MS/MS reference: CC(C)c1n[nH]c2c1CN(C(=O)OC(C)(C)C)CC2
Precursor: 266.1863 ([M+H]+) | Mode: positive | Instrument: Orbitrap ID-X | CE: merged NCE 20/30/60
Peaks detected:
Low [below 5%]: 110.084. Mid [5-30%]: 266.187	124.087	95.060. High [above 30% of base peak]: 210.124	166.134	137.107.
